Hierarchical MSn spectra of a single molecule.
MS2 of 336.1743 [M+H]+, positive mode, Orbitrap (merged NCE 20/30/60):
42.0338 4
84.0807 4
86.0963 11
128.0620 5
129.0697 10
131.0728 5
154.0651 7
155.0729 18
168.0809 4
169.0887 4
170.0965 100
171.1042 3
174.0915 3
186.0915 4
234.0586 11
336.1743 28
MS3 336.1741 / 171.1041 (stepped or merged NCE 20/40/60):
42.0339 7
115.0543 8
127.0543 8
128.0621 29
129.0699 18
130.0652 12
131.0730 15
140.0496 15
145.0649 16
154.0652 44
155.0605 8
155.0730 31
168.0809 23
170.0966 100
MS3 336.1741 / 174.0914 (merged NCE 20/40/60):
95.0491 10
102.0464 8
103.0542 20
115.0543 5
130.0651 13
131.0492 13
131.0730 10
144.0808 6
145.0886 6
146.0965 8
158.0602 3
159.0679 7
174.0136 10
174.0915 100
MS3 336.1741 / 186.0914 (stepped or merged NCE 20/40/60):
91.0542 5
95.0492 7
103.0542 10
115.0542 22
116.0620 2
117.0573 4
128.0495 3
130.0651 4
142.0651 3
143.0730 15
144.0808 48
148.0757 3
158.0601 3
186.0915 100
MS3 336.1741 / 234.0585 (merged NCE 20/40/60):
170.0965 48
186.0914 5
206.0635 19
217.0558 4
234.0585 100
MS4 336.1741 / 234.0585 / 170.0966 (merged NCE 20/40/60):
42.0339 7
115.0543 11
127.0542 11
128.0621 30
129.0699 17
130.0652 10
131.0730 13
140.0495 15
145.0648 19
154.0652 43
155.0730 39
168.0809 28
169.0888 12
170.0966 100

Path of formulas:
C17H26N3O2S+, minus C5H13N2O2S gives C12H13N+
C17H26N3O2S+, minus C5H14N2 gives C12H12NO2S+, minus O2S gives C12H12N+
- Which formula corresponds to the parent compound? C17H25N3O2S
- SMILES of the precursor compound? CN(C)c1cccc2c(S(=O)(=O)NCCCCCN)cccc12
- So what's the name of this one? Dansylcadaverine
